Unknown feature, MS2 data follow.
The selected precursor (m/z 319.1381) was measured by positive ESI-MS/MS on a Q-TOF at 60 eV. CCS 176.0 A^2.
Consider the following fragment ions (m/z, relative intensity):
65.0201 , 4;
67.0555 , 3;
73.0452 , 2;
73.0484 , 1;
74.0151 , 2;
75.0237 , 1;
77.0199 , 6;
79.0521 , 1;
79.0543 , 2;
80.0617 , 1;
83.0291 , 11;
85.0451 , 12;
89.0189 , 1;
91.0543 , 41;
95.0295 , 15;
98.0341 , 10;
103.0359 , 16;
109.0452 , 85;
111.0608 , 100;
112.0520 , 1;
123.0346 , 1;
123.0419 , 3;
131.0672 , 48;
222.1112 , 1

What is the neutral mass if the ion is [M+H]+? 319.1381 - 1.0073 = 318.1308 Da.
48 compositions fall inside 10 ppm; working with C13H17F3N4O2 (+1.5 ppm; RDBE 6).
Diagnostic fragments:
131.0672 C7H9F2+, loss of C6H9FN4O2
111.0608 C7H8F+, loss of C6H10F2N4O2
109.0452 C7H6F+, loss of C6H12F2N4O2
103.0359 C5H5F2+, loss of C8H13FN4O2
91.0543 C7H7+, loss of C6H11F3N4O2
Answer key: 7-[4-(trifluoromethyl)cyclohexanecarbonyl]-2H,3H,5H,6H,7H,8H-[1,2,4]triazolo[4,3-a]pyrazin-3-one (C13H17F3N4O2); SMILES O=C(C1CCC(C(F)(F)F)CC1)N1CCn2c(n[nH]c2=O)C1
